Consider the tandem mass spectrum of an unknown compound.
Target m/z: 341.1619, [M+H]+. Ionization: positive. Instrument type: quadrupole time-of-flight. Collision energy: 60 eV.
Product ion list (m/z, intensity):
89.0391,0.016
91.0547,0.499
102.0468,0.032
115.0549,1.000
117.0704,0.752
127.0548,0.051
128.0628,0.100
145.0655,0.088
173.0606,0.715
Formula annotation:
C18H20N4O3
functional_groups:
amide; alcohol; benzene ring; pyrrolidine; furan
Which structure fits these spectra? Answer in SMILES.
Cc1c(C(=O)N2CCC(O)(Cn3ccnn3)C2)oc2c(C)cccc12
